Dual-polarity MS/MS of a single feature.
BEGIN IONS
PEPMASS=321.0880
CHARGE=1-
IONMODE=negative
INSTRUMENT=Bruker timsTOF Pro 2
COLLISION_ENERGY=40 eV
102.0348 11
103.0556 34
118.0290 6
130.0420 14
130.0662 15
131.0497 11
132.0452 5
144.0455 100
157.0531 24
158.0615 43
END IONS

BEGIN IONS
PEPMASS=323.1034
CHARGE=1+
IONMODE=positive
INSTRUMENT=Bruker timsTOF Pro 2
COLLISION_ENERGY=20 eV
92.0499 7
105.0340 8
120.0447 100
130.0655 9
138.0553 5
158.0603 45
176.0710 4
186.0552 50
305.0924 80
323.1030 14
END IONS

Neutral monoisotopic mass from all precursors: 322.0953 from 321.0880 as [M-H]-; 322.0961 from 323.1034 as [M+H]+.
Question: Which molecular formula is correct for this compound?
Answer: C18H14N2O4
Question: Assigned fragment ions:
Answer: from the [M-H]- precursor, 158.0615 C10H8NO-; 157.0531 C10H7NO-; 144.0455 C9H6NO-; 130.0662 C9H8N-; 102.0348 C7H4N-
Question: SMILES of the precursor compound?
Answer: c1cc(NC(=O)Cc2cc(-c3ccccc3)on2)cc(C(=O)O)c1
